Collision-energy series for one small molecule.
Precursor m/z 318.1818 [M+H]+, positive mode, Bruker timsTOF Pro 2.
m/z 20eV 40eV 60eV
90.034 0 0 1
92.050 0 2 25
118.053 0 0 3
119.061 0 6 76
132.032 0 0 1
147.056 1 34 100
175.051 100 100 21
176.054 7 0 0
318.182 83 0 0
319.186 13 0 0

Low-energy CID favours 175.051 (C9H7N2O2+), whereas high-energy CID favours 147.056 (C8H7N2O+).
FORMULA	C17H23N3O3
SMILES	CC(C)CC1COCCN1C(=O)c1ccc2c(c1)[nH]c(=O)n2C
NAME	1-methyl-5-[(3S)-3-(2-methylpropyl)morpholine-4-carbonyl]-2,3-dihydro-1H-1,3-benzodiazol-2-one
